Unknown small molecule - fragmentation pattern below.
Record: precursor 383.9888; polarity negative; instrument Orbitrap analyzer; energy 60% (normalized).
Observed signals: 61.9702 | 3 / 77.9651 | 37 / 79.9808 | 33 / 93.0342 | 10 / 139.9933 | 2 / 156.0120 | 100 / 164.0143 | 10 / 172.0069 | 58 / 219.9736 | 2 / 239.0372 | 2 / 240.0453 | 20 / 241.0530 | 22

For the [M-H]- case the neutral comes to 383.9888 + 1.0073 = 384.9961 Da.
Elemental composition C14H12ClN3O4S2 (+0.8 ppm, RDBE 10), picked from 86 formulas within 5 ppm.
Fragment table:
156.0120 C6H6NO2S-, loss of C8H5ClN2O2S
79.9808 H2NO2S-, loss of C14H9ClN2O2S
77.9651 NO2S-, loss of C14H11ClN2O2S
61.9702 NOS-, loss of C14H11ClN2O3S
Substructures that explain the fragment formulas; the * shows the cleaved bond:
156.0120 *c1ccc(S(N)(=O)=O)cc1
79.9808 *S(N)(=O)=O
77.9651 *S(N)(=O)=O
Verdict: Indisulam, formula C14H12ClN3O4S2, SMILES NS(=O)(=O)c1ccc(S(=O)(=O)Nc2cccc3c(Cl)c[nH]c23)cc1.
